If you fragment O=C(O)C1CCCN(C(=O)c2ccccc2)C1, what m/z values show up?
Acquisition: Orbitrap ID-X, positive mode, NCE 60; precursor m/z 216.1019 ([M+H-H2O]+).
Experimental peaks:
TALL, 30-100%: 130.065 [C9H8N+]
MEDIUM, 5-30%: 43.018 [C2H3O+], 45.033 [C2H5O+], 103.054
SHORT, 0-5%: 95.049 [C6H7O+]
